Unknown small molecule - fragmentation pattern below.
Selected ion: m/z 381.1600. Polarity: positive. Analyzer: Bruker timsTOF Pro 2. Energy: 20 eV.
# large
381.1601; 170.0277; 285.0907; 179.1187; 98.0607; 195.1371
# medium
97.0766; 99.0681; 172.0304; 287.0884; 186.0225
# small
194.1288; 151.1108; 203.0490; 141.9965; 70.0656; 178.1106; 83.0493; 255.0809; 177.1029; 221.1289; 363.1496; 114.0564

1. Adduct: [M+H]+
2. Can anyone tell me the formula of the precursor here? C17H25N4O4S+
3. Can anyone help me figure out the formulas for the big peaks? 285.0907 C12H17N2O4S+; 194.1288 C10H16N3O+; 186.0225 C7H8NO3S+; 179.1187 C10H15N2O+; 170.0277 C7H8NO2S+; 98.0607 C5H8NO+; 97.0766 C5H9N2+
4. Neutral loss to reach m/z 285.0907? C5H8N2
5. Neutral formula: C17H24N4O4S
6. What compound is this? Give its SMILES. CCOc1ccc(S(=O)(=O)NC2CCCOC2c2cnn(CC)c2)cn1
